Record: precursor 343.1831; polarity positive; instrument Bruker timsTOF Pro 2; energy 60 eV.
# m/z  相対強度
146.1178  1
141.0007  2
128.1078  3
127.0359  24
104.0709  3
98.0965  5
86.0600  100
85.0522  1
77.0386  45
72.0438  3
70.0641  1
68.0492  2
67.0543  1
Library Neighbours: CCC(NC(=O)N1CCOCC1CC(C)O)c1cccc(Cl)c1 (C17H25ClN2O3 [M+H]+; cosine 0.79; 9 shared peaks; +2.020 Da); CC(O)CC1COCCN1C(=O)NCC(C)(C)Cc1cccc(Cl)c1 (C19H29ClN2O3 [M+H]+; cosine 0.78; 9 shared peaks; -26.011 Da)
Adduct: [M+H]+
Candidate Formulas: C17H24F2N2O3 (+0.9 ppm), C21H27O2P (+2.8 ppm), C15H29F2O4P (-3.9 ppm), C10H27N6O5P (-6.5 ppm); 44 CHNOPSFCl formulas within 10 ppm
Formula: C17H24F2N2O3
Precursor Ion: C17H25F2N2O3+
Diagnostic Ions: 77.0386 = phenyl
Smiles: CC(O)CC1COCCN1C(=O)NCC(C)c1ccc(F)cc1F
